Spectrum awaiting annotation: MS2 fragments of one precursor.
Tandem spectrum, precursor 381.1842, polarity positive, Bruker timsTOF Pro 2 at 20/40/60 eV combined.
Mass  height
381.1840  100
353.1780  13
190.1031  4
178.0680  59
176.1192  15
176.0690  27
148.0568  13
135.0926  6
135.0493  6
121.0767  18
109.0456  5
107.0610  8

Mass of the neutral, [M+H]+ basis: 381.1842 - 1.0073 = 380.1769 Da
78 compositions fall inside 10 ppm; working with C20H21FN6O (+2.2 ppm; RDBE 13).
Key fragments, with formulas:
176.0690 C8H8N4O+, loss of C12H14FN2
109.0456 C7H6F+, loss of C13H16N6O; fluorobenzyl
Match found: C20H21FN6O / Cc1cc(F)ccc1-n1cc(C(=O)N2CCCN(c3ccccn3)CC2)nn1
